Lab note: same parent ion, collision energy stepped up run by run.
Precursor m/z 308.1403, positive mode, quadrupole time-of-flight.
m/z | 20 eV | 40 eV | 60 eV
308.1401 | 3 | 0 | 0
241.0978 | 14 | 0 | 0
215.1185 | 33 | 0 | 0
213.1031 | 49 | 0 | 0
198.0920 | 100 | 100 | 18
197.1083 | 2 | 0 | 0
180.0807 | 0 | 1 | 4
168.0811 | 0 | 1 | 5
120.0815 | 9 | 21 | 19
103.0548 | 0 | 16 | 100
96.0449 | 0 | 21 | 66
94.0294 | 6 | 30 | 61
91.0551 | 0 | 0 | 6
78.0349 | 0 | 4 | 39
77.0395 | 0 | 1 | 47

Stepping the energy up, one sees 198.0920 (C13H12NO+) lose its lead to 103.0548 (C8H7+).
Adduct: [M+H]+
Empirical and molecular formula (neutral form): C18H17N3O2
Write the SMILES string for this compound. O=C(NC(Cn1ccccc1=O)c1ccccc1)c1ccc[nH]1
